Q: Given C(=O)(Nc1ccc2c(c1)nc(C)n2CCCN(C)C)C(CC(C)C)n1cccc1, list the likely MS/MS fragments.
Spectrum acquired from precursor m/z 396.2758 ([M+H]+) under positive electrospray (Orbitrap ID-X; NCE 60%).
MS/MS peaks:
58.0649[78.3%] 80.0491[5.2%] 86.0961[100.0%] 94.0648[2.0%]
